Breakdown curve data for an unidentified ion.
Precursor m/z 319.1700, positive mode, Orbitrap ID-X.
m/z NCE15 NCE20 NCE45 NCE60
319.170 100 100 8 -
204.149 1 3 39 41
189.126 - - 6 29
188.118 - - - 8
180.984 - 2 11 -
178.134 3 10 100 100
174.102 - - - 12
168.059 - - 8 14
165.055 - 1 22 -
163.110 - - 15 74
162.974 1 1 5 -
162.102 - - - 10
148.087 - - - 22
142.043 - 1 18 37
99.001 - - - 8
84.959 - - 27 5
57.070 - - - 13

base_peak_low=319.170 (C15H23N6S+); base_peak_high=178.134 (C10H16N3+)
1. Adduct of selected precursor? [M+H]+
2. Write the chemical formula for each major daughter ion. 204.149 C12H18N3+; 189.126 C11H15N3+; 178.134 C10H16N3+; 174.102 C10H12N3+; 168.059 C7H10N3S+; 163.110 C9H13N3+; 162.102 C9H12N3+; 148.087 C8H10N3+
3. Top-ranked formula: C15H22N6S
4. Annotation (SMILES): Cc1nnc(N2CCN(c3ccc(C(C)(C)C)nn3)CC2)s1
